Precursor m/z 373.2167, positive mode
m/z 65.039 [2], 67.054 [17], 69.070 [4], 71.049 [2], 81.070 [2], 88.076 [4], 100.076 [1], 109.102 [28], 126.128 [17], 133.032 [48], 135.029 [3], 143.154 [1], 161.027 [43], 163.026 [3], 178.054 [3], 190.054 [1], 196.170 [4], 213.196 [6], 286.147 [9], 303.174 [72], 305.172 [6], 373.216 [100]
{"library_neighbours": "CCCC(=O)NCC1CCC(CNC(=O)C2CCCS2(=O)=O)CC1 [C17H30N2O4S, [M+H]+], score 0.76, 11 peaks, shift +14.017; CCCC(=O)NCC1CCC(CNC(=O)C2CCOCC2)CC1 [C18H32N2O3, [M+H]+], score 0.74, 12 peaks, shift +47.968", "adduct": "[M+H]+", "candidate_formulas": "C19H28N6S (-0.5 ppm), C17H30FN4O2P (+1.0 ppm), C18H29F5O2 (+1.8 ppm), C18H32N2O4S (+3.1 ppm); 55 CHNOPSFCl formulas within 10 ppm", "formula": "C18H32N2O4S", "fragments": "303.174 C14H27N2O3S+, 286.147 C14H24NO3S+, 213.196 C12H25N2O+, 161.027 C6H9O3S+, 133.032 C5H9O2S+, 126.128 C8H16N+, 109.102 C8H13+, 67.054 C5H7+", "smiles": "CCCC(=O)NCC1CCC(CNC(=O)C2CCS(=O)(=O)CC2)CC1", "instrument": "Bruker timsTOF Pro 2", "collision_energy": "stepped 20/40/60 eV", "ccs": "184.9"}
